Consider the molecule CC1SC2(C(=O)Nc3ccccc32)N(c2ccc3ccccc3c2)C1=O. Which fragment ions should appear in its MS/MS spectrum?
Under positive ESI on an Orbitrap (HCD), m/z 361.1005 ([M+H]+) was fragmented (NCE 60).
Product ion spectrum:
- big peaks (30-100%): 170.0963 [C12H12N+]; 245.1072 [C17H13N2+]; 273.1022 [C18H13N2O+]
- mid-size peaks (5-30%): 128.0618 [C10H8+]; 129.0697 [C10H9+]; 145.0394 [C8H5N2O+]; 153.0696; 154.0647 [C11H8N+]; 155.0854; 162.0370 [C9H8NS+]; 228.0806 [C17H10N+]; 233.0836; 246.0912; 255.0914 [C18H11N2+]; 256.0744 [C18H10NO+]; 256.0997 [C18H12N2+]
- small peaks (0-5%): 143.0854; 155.0602 [C10H7N2+]; 169.0884 [C12H11N+]; 230.0964 [C17H12N+]
